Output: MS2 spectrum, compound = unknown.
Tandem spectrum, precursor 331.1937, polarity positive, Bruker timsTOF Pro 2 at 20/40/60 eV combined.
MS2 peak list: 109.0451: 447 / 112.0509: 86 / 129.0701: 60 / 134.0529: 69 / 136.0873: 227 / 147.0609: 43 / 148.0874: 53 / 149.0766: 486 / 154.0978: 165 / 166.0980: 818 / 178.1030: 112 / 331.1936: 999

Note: [M+H]+ assumed; M = 331.1937 - 1.0073 = 330.1864 Da.
10 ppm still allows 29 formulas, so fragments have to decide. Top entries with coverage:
C15H24F2N4O2 -0.9 ppm, 96%
C18H23FN4O +2.5 ppm, 100%
C11H20F2N10 +7.2 ppm, 58%
C15H27FN4OS -7.7 ppm, 96%
Best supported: C18H23FN4O, mass error +2.5 ppm, RDBE 9.
Sub-formulas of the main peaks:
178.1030 C11H13FN+, loss of C7H11N3O
166.0980 C8H12N3O+, loss of C10H12FN
154.0978 C7H12N3O+, loss of C11H12FN
149.0766 C10H10F+, loss of C8H14N4O
136.0873 C7H10N3+, loss of C11H14FNO
112.0509 C4H6N3O+, loss of C14H18FN
109.0451 C7H6F+, loss of C11H18N4O; fluorobenzyl
Answer: C18H23FN4O, Cc1nnc(C2OCCC2CNC2CC(c3ccccc3F)C2)[nH]1
